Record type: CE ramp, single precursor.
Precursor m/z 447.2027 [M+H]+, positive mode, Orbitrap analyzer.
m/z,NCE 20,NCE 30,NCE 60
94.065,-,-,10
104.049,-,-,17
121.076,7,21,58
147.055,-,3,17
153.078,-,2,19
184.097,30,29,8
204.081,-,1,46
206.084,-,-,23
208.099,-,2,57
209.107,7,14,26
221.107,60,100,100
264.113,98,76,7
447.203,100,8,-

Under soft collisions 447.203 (C25H27N4O4+) leads; under hard collisions 221.107 (C15H13N2+) leads.
Main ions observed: 264.113 C16H14N3O+, 221.107 C15H13N2+, 209.107 C14H13N2+, 208.099 C14H12N2+, 206.084 C14H10N2+, 204.081 C15H10N+, 184.097 C9H14NO3+, 147.055 C8H7N2O+. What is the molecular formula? C25H26N4O4. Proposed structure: COc1cc(NC(=O)NCC(c2cccnc2)c2c[nH]c3ccccc23)cc(OC)c1OC. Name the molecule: 1-[2-(1H-INDOL-3-YL)-2-(PYRIDIN-3-YL)ETHYL]-3-(3,4,5-TRIMETHOXYPHENYL)UREA.
